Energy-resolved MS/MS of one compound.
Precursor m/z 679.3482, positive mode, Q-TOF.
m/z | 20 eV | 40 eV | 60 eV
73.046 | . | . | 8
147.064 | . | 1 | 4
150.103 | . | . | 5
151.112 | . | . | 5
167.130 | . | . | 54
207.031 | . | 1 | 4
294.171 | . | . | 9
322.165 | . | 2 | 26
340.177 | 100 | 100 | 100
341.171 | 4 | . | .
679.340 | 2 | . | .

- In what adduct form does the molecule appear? [2M+H]+
- Label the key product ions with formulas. 340.177 C18H22N5O2+, 322.165 C18H20N5O+, 167.130 C8H15N4+
- Formula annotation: C18H21N5O2
- Propose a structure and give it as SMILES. O=C1CC(C(=O)NCc2nnc3n2CCCCC3)c2ccccc2N1
